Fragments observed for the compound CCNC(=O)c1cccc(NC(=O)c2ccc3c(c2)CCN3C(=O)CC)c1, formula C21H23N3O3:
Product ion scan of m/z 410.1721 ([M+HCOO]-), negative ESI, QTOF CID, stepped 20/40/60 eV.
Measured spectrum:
Large [>30%]: 364.167 [C21H22N3O3-] | Medium [5-30%]: 189.066 [C10H9N2O2-], 118.030 [C7H4NO-]
CCS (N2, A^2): 208.1
